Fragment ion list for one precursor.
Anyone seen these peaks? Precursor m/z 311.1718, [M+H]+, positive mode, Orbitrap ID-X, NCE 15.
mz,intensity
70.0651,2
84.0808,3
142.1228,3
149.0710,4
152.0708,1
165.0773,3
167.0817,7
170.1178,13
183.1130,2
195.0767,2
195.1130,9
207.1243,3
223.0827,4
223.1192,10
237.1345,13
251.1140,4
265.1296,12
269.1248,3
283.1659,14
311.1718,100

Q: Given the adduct [M+H]+, what is the neutral mass? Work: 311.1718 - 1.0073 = 310.1645 Da.
Mass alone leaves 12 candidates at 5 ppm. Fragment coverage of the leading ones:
C14H22N4O4 +1.3 ppm, 100%
C14H30O3S2 +2.9 ppm, 44%
C9H23ClN8O2 +4.1 ppm, 58%
Since C14H22N4O4 explains more fragment intensity than any rival, it was chosen (+1.3 ppm, RDBE 6).
Explained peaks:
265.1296 C12H17N4O3+, loss of ethanol (C2H6O)
251.1140 C11H15N4O3+, loss of C3H8O
237.1345 C11H17N4O2+, loss of C3H6O2 (methyl acetate or propionic acid)
223.1192 C10H15N4O2+, loss of C4H8O2
223.0827 C9H11N4O3+, loss of C5H12O
170.1178 C9H16NO2+, loss of C5H7N3O2
167.0817 C8H11N2O2+, loss of C6H12N2O2
Fragment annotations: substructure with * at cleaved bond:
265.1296 *C(=O)c1n[nH]nc1C1CCCN1C(=O)COCCC
251.1140 *CC(=O)N1CCCC1c1n[nH]nc1C(=O)OCC
237.1345 *c1n[nH]nc1C1CCCN1C(=O)COCCC
223.1192 *CCOCC(=O)N1CCCC1c1n[nH]nc1*
Identified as CCCOCC(=O)N1CCCC1c1n[nH]nc1C(=O)OCC (molecular formula C14H22N4O4).
